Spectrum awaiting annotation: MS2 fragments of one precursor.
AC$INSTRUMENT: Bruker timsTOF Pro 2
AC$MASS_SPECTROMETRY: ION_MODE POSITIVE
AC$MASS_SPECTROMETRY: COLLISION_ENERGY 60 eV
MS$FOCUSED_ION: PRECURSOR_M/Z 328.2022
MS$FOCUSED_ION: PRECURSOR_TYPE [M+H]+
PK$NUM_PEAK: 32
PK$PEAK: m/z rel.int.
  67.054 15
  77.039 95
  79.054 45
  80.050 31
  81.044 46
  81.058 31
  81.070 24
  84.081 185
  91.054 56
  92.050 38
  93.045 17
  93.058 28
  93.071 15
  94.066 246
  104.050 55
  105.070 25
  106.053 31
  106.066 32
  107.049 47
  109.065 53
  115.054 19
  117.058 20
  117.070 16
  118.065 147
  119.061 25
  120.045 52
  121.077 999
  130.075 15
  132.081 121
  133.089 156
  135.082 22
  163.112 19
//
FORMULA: C19H25N3O2
SMILES: CCc1ccc(C2CCCCN2C(=O)C2CCCc3[nH]ncc32)o1
